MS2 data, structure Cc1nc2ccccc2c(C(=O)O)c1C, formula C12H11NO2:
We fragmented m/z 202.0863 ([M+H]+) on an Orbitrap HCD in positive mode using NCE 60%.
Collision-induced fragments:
158.096 | 100
115.054 | 90
174.091 | 73
143.073 | 69
157.089 | 52
156.081 | 51
91.054 | 38
129.070 | 37
130.065 | 26
131.073 | 25
142.065 | 24
202.086 | 23
128.062 | 19
172.076 | 15
187.063 | 13
117.057 | 13
159.068 | 10
132.081 | 9
116.062 | 9
118.065 | 9
